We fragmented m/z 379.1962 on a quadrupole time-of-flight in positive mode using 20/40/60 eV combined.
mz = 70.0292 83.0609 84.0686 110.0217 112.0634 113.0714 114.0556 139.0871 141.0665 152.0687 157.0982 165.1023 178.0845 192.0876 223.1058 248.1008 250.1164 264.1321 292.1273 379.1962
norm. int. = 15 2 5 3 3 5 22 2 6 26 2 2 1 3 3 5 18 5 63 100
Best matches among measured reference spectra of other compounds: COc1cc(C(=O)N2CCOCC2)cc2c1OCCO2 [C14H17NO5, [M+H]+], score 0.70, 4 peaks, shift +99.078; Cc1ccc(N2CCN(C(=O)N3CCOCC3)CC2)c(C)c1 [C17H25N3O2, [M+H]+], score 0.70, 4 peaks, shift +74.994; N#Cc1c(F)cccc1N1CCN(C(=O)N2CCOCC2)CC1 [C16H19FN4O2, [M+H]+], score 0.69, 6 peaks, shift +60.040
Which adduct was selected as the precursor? [M+H]+
Formula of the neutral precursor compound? C16H25F3N4O3
Which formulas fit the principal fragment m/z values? 292.1273 C12H17F3N3O2+, 264.1321 C11H17F3N3O+, 250.1164 C10H15F3N3O+, 248.1008 C10H13F3N3O+, 152.0687 C6H9F3N+, 114.0556 C5H8NO2+, 84.0686 C4H8N2+, 70.0292 C3H4NO+
What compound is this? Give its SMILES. O=C1C(N2CCN(C(=O)N3CCOCC3)CC2)CCCN1CC(F)(F)F
What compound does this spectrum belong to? 3-[4-(morpholine-4-carbonyl)piperazin-1-yl]-1-(2,2,2-trifluoroethyl)piperidin-2-one
